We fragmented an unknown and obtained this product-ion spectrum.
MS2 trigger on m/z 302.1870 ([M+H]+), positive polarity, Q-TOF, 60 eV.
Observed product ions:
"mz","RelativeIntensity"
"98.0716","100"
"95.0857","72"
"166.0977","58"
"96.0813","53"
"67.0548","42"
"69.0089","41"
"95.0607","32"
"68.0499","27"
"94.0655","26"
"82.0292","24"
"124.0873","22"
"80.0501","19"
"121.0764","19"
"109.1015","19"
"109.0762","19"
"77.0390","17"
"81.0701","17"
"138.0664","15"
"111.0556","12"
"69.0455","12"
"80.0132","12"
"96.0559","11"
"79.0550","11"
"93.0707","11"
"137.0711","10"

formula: C17H23N3O2
smiles: O=C1CC(c2noc(CC3CC4CCC3C4)n2)CN1C1CC1
